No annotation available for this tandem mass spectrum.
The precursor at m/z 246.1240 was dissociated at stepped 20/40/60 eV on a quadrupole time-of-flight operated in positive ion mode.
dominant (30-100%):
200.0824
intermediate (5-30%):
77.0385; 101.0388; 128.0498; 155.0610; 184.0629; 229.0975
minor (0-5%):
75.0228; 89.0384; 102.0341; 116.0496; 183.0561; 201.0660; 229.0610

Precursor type [M+H]+; M(neutral) = 246.1240 - 1.0073 = 245.1167 Da.
A 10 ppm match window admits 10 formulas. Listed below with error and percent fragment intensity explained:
C5H17ClFN7O 0.0 ppm, 69%
C13H15N3O2 +1.2 ppm, 97%
C8H16ClN7 +4.7 ppm, 68%
C13H15N3O2 accounts for the largest share of fragment intensity and is selected (+1.2 ppm, RDBE 8).
My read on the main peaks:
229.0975 C13H13N2O2+, loss of ammonia (H3N)
200.0824 C11H10N3O+, loss of ethanol (C2H6O)
184.0629 C11H8N2O+, loss of C2H8NO
155.0610 C10H7N2+, loss of C3H9NO2
128.0498 C9H6N+, loss of C4H10N2O2
89.0384 C7H5+, loss of C6H11N3O2
77.0385 C6H5+, loss of C7H11N3O2; phenyl
Annotation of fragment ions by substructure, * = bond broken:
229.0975 *Cc1cccc(-n2ccc(C(=O)OCC)n2)c1
200.0824 *C(=O)c1ccn(-c2cccc(CN)c2)n1
184.0629 *Cc1cccc(-n2ccc(C(*)=O)n2)c1
155.0610 *Cc1cccc(-n2ccc(*)n2)c1
It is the C13H15N3O2 compound drawn as CCOC(=O)c1ccn(-c2cccc(CN)c2)n1.
